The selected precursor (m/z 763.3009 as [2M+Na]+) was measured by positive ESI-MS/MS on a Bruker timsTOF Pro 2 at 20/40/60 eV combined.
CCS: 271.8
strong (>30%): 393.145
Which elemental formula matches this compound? C17H26N2O5S
